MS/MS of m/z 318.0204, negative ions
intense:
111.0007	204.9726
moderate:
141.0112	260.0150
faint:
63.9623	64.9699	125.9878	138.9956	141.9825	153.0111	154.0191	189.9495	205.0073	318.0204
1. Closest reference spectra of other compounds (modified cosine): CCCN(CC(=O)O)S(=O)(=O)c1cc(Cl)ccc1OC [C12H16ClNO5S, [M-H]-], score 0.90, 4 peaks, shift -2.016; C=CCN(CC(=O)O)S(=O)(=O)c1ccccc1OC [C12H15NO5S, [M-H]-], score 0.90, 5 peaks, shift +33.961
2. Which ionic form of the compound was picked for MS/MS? [M-H]-
3. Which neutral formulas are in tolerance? C8H4F3N7O4 (0.0 ppm), C10H7F6NO4 (-0.8 ppm), C12H14ClNO5S (-1.4 ppm), C8H8Cl2FN9 (+4.1 ppm); 39 CHNOPSFCl formulas within 5 ppm
4. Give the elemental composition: C12H14ClNO5S
5. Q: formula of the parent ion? C12H13ClNO5S-
6. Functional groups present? carboxylic acid; methoxy; sulfonamide; benzene ring; aryl chloride
7. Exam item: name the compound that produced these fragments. 2-[N-(prop-2-en-1-yl)-3-chloro-4-methoxybenzenesulfonamido]acetic acid
8. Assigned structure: C=CCN(CC(=O)O)S(=O)(=O)c1ccc(OC)c(Cl)c1
9. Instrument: Orbitrap ID-X, MSn scans merged into one pseudo-MS2
10. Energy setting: NCE 20/30/40/60 merged
